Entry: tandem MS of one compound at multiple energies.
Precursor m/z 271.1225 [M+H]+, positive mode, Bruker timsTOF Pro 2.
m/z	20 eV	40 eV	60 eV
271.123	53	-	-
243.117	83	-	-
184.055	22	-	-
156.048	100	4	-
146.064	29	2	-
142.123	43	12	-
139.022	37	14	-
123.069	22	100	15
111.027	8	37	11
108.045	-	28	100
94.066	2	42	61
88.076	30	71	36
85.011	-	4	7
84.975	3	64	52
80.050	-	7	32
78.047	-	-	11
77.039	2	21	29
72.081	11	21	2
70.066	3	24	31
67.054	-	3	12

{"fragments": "184.055 C7H10N3OS+; 142.123 C8H16NO+; 88.076 C4H10NO+; 80.050 C5H6N+; 72.081 C4H10N+; 70.066 C4H8N+; 67.054 C5H7+", "formula": "C11H18N4O2S", "smiles": "CC(C)(CNC(=O)c1cnns1)N1CCOCC1", "name": "N-[2-methyl-2-(morpholin-4-yl)propyl]-1,2,3-thiadiazole-5-carboxamide"}
